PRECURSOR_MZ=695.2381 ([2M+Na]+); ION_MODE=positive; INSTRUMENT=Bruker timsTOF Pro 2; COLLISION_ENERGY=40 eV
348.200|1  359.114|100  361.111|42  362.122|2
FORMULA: C17H21ClN2O3
